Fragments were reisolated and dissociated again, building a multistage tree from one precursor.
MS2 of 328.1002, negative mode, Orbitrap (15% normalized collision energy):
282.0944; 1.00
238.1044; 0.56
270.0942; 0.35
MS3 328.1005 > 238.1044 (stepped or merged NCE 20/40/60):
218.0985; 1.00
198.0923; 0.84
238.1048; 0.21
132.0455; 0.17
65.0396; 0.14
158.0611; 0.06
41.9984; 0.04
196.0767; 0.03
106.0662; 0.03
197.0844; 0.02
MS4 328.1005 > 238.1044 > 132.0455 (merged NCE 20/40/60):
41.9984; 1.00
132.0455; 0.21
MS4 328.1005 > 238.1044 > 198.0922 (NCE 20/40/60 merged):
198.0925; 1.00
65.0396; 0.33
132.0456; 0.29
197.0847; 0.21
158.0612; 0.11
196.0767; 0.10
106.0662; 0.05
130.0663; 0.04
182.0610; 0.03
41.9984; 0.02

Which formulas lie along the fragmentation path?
C15H16F2NO5- -(C2H2O4)-> C13H14F2NO- -(C5H8F2)-> C8H6NO-
C15H16F2NO5- -(C2H2O4)-> C13H14F2NO- -(F2H2)-> C13H12NO-
{"adduct": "[M+HCOO]-", "formula": "C14H15F2NO3", "smiles": "CC(F)(F)C1(C(=O)Nc2cccc(CC(=O)O)c2)CC1"}
